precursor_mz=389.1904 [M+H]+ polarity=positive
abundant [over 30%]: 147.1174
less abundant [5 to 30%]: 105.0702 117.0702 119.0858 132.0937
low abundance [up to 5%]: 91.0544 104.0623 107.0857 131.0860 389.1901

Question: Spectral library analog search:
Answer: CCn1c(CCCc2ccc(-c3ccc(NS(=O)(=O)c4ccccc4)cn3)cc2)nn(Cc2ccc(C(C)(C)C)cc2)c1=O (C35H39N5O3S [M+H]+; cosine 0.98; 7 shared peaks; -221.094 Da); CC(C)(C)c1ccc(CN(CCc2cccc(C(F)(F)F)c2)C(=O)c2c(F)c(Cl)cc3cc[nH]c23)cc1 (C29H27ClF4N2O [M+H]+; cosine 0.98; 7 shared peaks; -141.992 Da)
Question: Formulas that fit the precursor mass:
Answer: C13H30ClFN6O2S (+2.0 ppm), C21H28N2O3S (+2.7 ppm), C15H33FN2O4S2 (-8.9 ppm), C11H30ClN8O3P (-9.2 ppm); 92 CHNOPSFCl formulas within 10 ppm
Question: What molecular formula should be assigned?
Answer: C21H28N2O3S
Question: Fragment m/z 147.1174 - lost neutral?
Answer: C10H14N2O3S
Question: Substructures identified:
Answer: amide; sulfone; secondary amine; benzene ring
Question: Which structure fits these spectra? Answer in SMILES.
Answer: C(NCC(=O)Nc1cc(S(C)(=O)=O)ccc1C)c1ccc(C(C)(C)C)cc1
Question: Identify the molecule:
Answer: 2-{[(4-tert-butylphenyl)methyl]amino}-N-(5-methanesulfonyl-2-methylphenyl)acetamide
Question: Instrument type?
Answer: Bruker timsTOF Pro 2
Question: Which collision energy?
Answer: stepped 20/40/60 eV
Question: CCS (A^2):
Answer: 198.8
